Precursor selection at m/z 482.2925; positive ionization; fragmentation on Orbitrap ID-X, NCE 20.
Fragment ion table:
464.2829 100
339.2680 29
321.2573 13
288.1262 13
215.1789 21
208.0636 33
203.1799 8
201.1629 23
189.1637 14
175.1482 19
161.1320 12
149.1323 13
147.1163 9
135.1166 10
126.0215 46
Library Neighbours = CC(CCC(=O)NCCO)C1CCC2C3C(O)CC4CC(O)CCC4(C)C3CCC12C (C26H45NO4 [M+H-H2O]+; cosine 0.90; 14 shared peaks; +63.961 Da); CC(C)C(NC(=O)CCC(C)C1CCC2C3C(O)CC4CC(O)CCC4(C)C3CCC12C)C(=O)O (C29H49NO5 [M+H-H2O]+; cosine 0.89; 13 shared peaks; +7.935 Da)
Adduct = [M+H-H2O]+
Formula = C26H45NO6S
Fragments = 464.2829 C26H42NO4S+; 208.0636 C7H14NO4S+; 126.0215 C2H8NO3S+
Class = Bile acids, alcohols and derivatives
Np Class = Terpenoids / Steroids / Cholane steroids
Smiles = CC(CCC(=O)NCCS(=O)(=O)O)C1CCC2C3C(O)CC4CC(O)CCC4(C)C3CCC12C
Main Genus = Homo
